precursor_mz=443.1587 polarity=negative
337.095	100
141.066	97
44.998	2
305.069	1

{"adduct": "[M+HCOO]-", "formula": "C19H27ClN2O5", "fragments": "337.095 C16H18ClN2O4-, 141.066 C6H9N2O2-", "groups": "ester; amide; methoxy; carbamate; benzene ring; aryl chloride", "smiles": "COC(=O)CC(NC(=O)C(NC(=O)OC(C)C)C(C)C)c1ccc(Cl)cc1", "name": "(S,S)-Valifenalate", "instrument": "Orbitrap ID-X", "collision_energy": "NCE 20"}
